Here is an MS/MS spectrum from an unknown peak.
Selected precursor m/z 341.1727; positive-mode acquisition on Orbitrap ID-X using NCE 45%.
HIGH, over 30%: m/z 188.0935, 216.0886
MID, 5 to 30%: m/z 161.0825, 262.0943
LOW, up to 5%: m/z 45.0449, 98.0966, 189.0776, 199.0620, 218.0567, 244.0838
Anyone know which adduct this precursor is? [M+H]+
What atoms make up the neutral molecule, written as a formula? C17H20N6O2
Top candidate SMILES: Cc1cc(Nc2cc(N)ncn2)c(=O)n2c1C(=O)NC21CCCCC1
Annotated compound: Tomivosertib
